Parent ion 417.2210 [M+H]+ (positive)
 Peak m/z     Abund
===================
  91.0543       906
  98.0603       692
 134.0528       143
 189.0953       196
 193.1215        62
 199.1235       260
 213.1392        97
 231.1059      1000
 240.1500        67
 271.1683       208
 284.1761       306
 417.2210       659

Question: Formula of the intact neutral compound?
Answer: C21H26F2N6O
Question: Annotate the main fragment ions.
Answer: 231.1059 C9H13F2N4O+; 98.0603 C5H8NO+; 91.0543 C7H7+
Question: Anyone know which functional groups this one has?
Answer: tertiary amine, benzene ring, morpholine, pyrazole
Question: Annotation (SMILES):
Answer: Cc1nn(Cc2ccccc2)c(C)c1C1COCCN1Cc1ncnn1CC(F)F
Question: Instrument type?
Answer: Bruker timsTOF Pro 2
Question: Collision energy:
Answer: 20/40/60 eV combined
Question: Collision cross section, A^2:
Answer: 192.6
